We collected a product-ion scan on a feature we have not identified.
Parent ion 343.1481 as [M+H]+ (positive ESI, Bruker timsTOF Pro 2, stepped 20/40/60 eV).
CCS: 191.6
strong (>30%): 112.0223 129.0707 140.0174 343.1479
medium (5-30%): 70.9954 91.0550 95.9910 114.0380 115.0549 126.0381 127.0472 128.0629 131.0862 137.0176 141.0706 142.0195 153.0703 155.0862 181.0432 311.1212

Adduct [M+H]+ -> M = 343.1481 - 1.0073 = 342.1408 Da
65 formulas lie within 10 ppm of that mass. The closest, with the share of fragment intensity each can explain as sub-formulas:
C16H23FN2O3S -1.5 ppm, 100%
C19H22N2O2S +1.8 ppm, 100%
C16H20F2N2O4 +5.0 ppm, 96%
C12H19FN8OS +6.3 ppm, 100%
Coverage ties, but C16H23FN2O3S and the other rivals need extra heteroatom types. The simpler C19H22N2O2S is right (+1.8 ppm; RDBE 10).
Here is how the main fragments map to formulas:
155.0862 C12H11+, loss of C7H12N2O2S
140.0174 C6H6NOS+, loss of C13H17NO
137.0176 C6H5N2S+, loss of C13H18O2
131.0862 C10H11+, loss of C9H12N2O2S
129.0707 C10H9+, loss of C9H14N2O2S
128.0629 C10H8+, loss of C9H15N2O2S
112.0223 C5H6NS+, loss of C14H17NO2
Solution: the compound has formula C19H22N2O2S and SMILES COCc1nc(C)c(C(=O)NCC2C3CCc4ccccc4C32)s1.
